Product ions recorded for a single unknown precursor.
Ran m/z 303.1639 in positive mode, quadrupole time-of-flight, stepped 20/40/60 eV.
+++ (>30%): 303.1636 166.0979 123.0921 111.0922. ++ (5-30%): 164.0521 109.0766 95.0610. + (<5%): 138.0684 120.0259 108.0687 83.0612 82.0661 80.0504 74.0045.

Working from [M+H]+: M = 303.1639 - 1.0073 = 302.1566 Da.
21 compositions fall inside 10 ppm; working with C13H20F2N4O2 (+3.9 ppm; RDBE 5).
Explaining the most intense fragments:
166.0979 C8H12N3O+, loss of C5H9F2NO
164.0521 C6H8F2NO2+, loss of C7H13N3
123.0921 C7H11N2+, loss of C6H10F2N2O2
111.0922 C6H11N2+, loss of C7H10F2N2O2
83.0612 C4H7N2+, loss of C9H14F2N2O2
The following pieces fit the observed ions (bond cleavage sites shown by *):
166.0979 *C(=O)NCc1cn(C)nc1CC
164.0521 *C(=O)N1CCOC(C(F)F)C1
123.0921 *Cc1cn(C)nc1CC
111.0922 *c1cn(C)nc1CC
Output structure CCc1nn(C)cc1CNC(=O)N1CCOC(C(F)F)C1, formula C13H20F2N4O2.
